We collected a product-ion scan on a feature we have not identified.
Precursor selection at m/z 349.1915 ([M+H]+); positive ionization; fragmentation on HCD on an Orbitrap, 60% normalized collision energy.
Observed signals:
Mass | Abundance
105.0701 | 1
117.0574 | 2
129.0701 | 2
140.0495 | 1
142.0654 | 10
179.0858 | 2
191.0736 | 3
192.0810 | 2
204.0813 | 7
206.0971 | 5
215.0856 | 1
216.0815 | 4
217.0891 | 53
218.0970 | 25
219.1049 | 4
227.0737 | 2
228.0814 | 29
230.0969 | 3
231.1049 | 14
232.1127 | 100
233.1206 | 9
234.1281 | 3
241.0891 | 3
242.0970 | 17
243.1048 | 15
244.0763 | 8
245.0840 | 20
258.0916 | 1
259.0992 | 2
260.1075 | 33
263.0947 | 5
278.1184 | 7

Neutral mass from [M+H]+: 349.1915 - 1.0073 = 348.1842 Da.
Neutral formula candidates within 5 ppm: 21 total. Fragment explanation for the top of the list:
C13H26FN6O2P +1.0 ppm, 63%
C22H24N2O2 +1.3 ppm, 84%
C14H25F5N2O2 +1.7 ppm, 79%
C12H22F2N8O2 +2.4 ppm, 52%
C14H28N4O4S +3.2 ppm, 24%
Result: C22H24N2O2 explains the most MS/MS signal at +1.3 ppm, RDBE 12.
Explaining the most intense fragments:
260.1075 C18H14NO+, loss of C4H11NO
245.0840 C17H11NO+, loss of C5H14NO
243.1048 C18H13N+, loss of C4H12NO2
242.0970 C18H12N+, loss of C4H13NO2
232.1127 C17H14N+, loss of C5H11NO2
231.1049 C17H13N+, loss of C5H12NO2
228.0814 C17H10N+, loss of C5H15NO2
218.0970 C16H12N+, loss of C6H13NO2
217.0891 C16H11N+, loss of C6H14NO2
Best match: Acrivastine (C22H24N2O2), SMILES Cc1ccc(C(=CCN2CCCC2)c2cccc(C=CC(=O)O)n2)cc1
